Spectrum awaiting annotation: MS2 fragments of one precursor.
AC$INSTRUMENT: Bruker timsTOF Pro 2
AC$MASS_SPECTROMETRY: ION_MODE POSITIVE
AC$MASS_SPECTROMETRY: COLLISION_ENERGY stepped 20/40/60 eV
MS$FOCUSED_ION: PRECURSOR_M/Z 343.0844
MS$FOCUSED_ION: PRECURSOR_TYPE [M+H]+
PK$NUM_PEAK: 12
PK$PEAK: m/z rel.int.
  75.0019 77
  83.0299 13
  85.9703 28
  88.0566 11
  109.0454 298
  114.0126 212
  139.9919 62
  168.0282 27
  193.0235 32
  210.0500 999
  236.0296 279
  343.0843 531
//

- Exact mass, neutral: 342.0762
- Main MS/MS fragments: 236.0296 C10H7FN3OS+; 210.0500 C9H9FN3S+; 109.0454 C7H6F+
- Write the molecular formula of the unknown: C14H13F3N4OS
- What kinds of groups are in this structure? urea; benzene ring; aryl fluoride
- SMILES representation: O=C(Nc1nnc(Cc2ccccc2F)s1)NC1(C(F)F)CC1
